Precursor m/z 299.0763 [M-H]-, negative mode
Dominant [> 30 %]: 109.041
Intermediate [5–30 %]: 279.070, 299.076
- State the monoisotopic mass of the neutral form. 300.0834
- Formula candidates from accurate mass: C12H11F3N4O2 (+0.6 ppm), C9H13ClN8O2 (-4.7 ppm), C12H16F4O2S (+9.5 ppm); 50 CHNOPSFCl formulas within 10 ppm
- Which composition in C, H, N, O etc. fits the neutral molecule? C12H11F3N4O2
- For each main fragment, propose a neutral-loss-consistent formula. 279.070 C12H9F2N4O2-; 109.041 C5H5N2O-
- RDB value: 8
- Propose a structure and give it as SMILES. O=C(Cc1ccn(CC(F)(F)F)n1)Nc1ncccc1O
- Name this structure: N-(3-hydroxypyridin-2-yl)-2-[1-(2,2,2-trifluoroethyl)-1H-pyrazol-3-yl]acetamide
- Which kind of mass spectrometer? Bruker timsTOF Pro 2
- Energy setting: 20 eV
- CCS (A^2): 166.5
